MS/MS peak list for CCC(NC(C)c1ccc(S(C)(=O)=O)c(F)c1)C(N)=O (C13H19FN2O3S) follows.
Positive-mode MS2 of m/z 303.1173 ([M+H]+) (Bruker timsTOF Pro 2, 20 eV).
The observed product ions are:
m/z       Intensity assignment
-----------------------------
103.0870  1.000     C4H11N2O+
139.0558  0.355
201.0390  0.739     C9H10FO2S+
203.0357  0.031
258.0963  0.784     C12H17FNO2S+
260.0957  0.066
303.1188  0.188     C13H20FN2O3S+
